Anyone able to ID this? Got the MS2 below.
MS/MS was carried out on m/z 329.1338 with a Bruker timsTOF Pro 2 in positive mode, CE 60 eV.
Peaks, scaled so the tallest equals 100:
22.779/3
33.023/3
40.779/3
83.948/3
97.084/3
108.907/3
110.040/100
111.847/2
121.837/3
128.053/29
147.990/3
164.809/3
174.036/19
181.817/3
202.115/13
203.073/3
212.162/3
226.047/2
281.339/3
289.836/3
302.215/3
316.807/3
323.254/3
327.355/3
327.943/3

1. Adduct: [M+H]+
2. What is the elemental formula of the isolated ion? C15H22FN2O3S+
3. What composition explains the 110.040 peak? C6H5FN+
4. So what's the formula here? C15H21FN2O3S
5. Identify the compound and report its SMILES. CC(=O)Nc1cc(S(=O)(=O)NC2CCC(C)CC2)ccc1F
